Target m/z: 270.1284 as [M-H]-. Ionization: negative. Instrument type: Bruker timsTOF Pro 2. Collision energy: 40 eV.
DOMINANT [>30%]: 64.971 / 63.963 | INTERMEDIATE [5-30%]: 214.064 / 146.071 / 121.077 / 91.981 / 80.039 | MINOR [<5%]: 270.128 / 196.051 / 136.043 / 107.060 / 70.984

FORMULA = C12H21N3O2S
SMILES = CCCCS(=O)(=O)NCC1CCc2nccn2C1
NAME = N-({5H,6H,7H,8H-imidazo[1,2-a]pyridin-6-yl}methyl)butane-1-sulfonamide
